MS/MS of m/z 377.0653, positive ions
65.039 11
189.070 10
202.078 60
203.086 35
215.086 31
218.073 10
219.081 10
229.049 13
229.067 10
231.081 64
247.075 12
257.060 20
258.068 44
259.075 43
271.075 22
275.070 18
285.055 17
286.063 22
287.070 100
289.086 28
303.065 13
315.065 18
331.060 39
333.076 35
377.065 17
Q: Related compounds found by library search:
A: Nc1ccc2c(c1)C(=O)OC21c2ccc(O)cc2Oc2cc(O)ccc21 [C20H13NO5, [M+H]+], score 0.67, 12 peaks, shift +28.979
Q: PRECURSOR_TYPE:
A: [M+H]+
Q: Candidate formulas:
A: C21H12O7 (-0.7 ppm), C10H8F4N10S (-2.7 ppm), C13H20Cl2F2N2O2S (-2.8 ppm), C14H14F6O3S (+3.3 ppm), C14H24Cl2FO2PS (-4.1 ppm); 90 CHNOPSFCl formulas within 5 ppm
Q: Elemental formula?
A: C21H12O7
Q: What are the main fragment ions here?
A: 333.076 C20H13O5+; 331.060 C20H11O5+; 287.070 C19H11O3+; 259.075 C18H11O2+; 258.068 C18H10O2+
Q: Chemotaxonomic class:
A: Benzopyrans / 1-benzopyrans
Q: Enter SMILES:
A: O=C(O)c1ccc2c(c1)C1(OC2=O)c2ccc(O)cc2Oc2cc(O)ccc21
Q: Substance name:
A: 6-Carboxyfluorescein
Q: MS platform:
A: Orbitrap ID-X
Q: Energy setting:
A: 75% (normalized)
